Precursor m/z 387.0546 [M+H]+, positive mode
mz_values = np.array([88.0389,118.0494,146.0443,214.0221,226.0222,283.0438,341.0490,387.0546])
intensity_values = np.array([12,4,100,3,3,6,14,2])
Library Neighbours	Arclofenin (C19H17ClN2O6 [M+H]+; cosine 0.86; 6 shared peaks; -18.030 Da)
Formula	C15H19BrN2O5
Class	Carboxylic acids and derivatives / Amino acids, peptides, and analogues
Groups	carboxylic acid, amide, tertiary amine, benzene ring, aryl bromide
Smiles	c1c(C)c(Br)c(C)c(NC(=O)CN(CC(=O)O)CC(=O)O)c1C
Name	Mebrofenin
Instrument	Orbitrap ID-X
Collision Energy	NCE 20
